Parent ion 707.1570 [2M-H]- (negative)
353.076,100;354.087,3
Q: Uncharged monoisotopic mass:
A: 354.0827
Q: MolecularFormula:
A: C16H13F3N2O4
Q: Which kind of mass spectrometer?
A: Bruker timsTOF Pro 2
Q: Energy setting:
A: 20 eV
Q: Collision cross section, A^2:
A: 249.5
